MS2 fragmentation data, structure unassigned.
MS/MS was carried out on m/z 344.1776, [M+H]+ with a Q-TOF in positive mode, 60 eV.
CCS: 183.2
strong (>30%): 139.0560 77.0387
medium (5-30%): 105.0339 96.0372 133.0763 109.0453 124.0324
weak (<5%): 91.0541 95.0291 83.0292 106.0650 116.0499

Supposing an [M+H]+ ion, M works out to 344.1776 - 1.0073 = 343.1703 Da.
Taking C19H22FN3O2 from the 46 candidates at 10 ppm (+2.1 ppm error, RDBE 10).
The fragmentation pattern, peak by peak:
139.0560 C8H8FO+, loss of C11H15N3O
133.0763 C8H9N2+, loss of C11H14FNO2
109.0453 C7H6F+, loss of C12H17N3O2; fluorobenzyl
105.0339 C7H5O+, loss of C12H18FN3O
96.0372 C6H5F+, loss of C13H18N3O2
91.0541 C7H7+, loss of C12H16FN3O2; benzyl/tropylium
77.0387 C6H5+, loss of C13H18FN3O2; phenyl
Fragmentation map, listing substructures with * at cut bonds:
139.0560 *Cc1ccc(OC)c(F)c1
133.0763 *Nc1ccc2c(c1)N(*)CC2
109.0453 *Cc1ccc(*)c(F)c1
105.0339 *c1ccc(OC)c(*)c1
With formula C19H22FN3O2, the structure that explains the spectrum is CCNC(=O)N1CCc2ccc(NCc3ccc(OC)c(F)c3)cc21.
